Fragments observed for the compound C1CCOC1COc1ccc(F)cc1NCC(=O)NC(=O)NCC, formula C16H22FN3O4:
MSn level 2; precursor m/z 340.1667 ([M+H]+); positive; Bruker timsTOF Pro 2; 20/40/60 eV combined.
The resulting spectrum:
67.054 19 C5H7+
85.065 100 C5H9O+
95.030 14 C6H4F+
112.056 16 C6H7FN+
113.040 33 C6H6FO+
129.067 29 C5H9N2O2+
140.051 98 C7H7FNO+
180.082 12 C10H11FNO+
211.052 16 C9H8FN2O3+
224.109 33 C12H15FNO2+
295.108 46 C14H16FN2O4+
Ion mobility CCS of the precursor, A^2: 180.4
